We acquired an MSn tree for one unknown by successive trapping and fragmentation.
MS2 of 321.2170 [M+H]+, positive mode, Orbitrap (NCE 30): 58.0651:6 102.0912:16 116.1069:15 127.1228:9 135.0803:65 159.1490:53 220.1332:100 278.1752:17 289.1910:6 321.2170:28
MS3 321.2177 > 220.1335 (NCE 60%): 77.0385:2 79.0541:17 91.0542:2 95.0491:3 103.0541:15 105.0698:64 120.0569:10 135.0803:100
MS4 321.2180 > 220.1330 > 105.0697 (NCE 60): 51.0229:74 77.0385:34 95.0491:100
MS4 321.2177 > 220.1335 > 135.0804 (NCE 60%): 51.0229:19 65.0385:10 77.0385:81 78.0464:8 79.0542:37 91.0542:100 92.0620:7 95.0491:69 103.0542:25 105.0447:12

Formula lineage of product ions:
C18H29N2O3+ -(C5H11NO)-> C13H18NO2+ -(C5H9NO2)-> C8H9+
C18H29N2O3+ -(C5H11NO)-> C13H18NO2+ -(C4H7NO)-> C9H11O+
formula: C18H28N2O3
smiles: COCCN1CCCN(C(=O)C(C)c2cccc(OC)c2)CC1
name: 1-[4-(2-methoxyethyl)-1,4-diazepan-1-yl]-2-(3-methoxyphenyl)propan-1-one
